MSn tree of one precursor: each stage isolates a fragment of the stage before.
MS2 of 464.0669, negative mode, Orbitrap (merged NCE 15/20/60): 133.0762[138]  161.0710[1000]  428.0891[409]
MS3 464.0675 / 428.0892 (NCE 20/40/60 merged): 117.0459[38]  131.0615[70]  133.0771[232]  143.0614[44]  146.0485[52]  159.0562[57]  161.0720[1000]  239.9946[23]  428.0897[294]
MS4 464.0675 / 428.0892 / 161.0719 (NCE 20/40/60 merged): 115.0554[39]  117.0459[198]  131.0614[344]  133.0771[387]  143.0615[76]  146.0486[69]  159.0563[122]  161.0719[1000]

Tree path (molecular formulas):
C18H18ClF3N3O4S-, minus ClH gives C18H17F3N3O4S-, minus C9H8F3NO3S gives C9H9N2O-
1. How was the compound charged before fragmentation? [M+Cl]-
2. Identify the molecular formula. C18H18F3N3O4S
3. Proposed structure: Cc1nn(CCNS(=O)(=O)c2ccc(OC(F)(F)F)cc2)c(C)c1-c1ccco1
